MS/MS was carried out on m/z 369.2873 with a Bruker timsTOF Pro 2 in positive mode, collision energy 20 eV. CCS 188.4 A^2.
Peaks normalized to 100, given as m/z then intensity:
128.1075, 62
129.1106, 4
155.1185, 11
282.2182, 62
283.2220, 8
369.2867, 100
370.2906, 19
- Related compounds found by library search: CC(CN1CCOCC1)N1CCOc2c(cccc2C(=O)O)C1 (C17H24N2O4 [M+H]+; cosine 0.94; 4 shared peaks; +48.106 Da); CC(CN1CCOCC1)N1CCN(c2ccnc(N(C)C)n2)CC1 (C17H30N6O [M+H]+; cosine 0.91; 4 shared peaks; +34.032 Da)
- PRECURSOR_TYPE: [M+H]+
- Composition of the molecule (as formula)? C19H36N4O3
- Fragment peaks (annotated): 282.2182 C15H28N3O2+; 155.1185 C8H15N2O+; 128.1075 C7H14NO+
- Name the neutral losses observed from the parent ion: C4H9NO (morpholine) to 282.2182
- What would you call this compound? 2-methyl-N-{[1-methyl-4-(morpholin-4-yl)piperidin-4-yl]methyl}-2-(morpholin-4-yl)propanamide
- Deduced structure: CN1CCC(CNC(=O)C(C)(C)N2CCOCC2)(N2CCOCC2)CC1
